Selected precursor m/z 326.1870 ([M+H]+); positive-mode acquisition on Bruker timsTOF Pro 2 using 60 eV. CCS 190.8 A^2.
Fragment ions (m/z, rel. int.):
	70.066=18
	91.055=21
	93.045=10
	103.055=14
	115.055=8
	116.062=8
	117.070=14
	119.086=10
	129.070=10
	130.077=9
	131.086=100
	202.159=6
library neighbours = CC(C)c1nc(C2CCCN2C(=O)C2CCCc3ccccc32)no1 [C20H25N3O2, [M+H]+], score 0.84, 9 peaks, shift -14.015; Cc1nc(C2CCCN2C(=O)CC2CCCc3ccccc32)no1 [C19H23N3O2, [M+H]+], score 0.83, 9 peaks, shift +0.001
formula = C19H23N3O2
fragments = 131.086 C10H11+; 117.070 C9H9+; 103.055 C8H7+; 91.055 C7H7+; 70.066 C4H8N+
name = 5-{[4-(4-ethylphenyl)piperidin-1-yl]methyl}pyrazine-2-carboxylic acid
smiles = CCc1ccc(C2CCN(Cc3cnc(C(=O)O)cn3)CC2)cc1
